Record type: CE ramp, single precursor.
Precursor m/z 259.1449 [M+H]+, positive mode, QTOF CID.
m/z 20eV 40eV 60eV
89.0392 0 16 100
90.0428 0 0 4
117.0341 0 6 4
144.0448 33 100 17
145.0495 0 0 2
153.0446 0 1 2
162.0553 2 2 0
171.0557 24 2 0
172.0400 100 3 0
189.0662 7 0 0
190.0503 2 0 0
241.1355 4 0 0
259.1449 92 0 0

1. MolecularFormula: C15H18N2O2
2. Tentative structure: O=C(NCC(C)(C)C)c1cc2ccccc2c(=O)[nH]1
